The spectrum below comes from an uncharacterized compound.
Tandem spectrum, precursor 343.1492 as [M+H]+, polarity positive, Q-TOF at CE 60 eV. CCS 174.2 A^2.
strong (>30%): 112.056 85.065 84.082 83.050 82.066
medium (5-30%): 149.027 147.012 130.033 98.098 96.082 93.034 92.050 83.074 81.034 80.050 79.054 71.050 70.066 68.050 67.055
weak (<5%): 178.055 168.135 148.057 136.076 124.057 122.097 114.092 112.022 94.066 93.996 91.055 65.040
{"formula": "C16H23FN2O3S", "smiles": "O=S(=O)(CC1CCCO1)N1CCC(Nc2ccccc2F)CC1"}
